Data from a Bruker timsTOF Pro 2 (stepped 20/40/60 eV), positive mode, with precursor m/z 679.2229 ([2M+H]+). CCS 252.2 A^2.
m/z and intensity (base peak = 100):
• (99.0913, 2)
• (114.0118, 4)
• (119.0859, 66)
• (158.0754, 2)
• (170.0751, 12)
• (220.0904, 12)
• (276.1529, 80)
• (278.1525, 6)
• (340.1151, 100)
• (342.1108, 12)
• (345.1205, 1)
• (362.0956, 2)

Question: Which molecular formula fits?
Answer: C15H21N3O2S2
Question: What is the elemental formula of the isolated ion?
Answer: C30H43N6O4S4+
Question: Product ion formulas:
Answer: 340.1151 C15H22N3O2S2+, 119.0859 C9H11+, 114.0118 C3H4N3S+
Question: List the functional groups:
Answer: sulfone, benzene ring
Question: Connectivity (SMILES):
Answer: Cc1cccc(C)c1CS(=O)(=O)c1nnc(NCC(C)C)s1
Question: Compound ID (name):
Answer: 5-[(2,6-dimethylphenyl)methanesulfonyl]-N-(2-methylpropyl)-1,3,4-thiadiazol-2-amine
